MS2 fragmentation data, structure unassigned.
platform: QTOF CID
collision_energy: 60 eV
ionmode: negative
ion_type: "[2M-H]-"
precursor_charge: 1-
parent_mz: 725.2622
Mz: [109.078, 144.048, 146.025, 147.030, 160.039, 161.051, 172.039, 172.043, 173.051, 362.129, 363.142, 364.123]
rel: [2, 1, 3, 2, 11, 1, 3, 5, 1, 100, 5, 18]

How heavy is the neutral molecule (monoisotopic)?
363.1350
Any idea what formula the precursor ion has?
C36H43Cl2N6O6-
Predicted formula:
C18H22ClN3O3
Calculate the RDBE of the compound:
9
Which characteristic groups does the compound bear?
amide; phenol; benzene ring; morpholine; pyrazole; aryl chloride
Canonical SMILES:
Cc1nn(C)c(C)c1C1COCCN1C(=O)Cc1ccc(O)cc1Cl
